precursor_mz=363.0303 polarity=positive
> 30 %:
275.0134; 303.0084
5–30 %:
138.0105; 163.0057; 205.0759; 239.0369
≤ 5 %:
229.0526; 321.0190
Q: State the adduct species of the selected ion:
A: [M+H]+
Q: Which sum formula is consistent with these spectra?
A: C17H12Cl2N2O3
Q: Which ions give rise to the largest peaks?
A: 303.0084 C15H9Cl2N2O+, 275.0134 C14H9Cl2N2+, 239.0369 C14H8ClN2+
Q: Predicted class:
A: 1,4-benzodiazepines
Q: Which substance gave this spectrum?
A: Lorazepam acetate
Q: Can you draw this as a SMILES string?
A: CC(=O)OC1N=C(c2ccccc2Cl)c2cc(Cl)ccc2NC1=O
Q: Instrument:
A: Orbitrap ID-X
Q: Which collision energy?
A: stepped or merged NCE 15/20/60
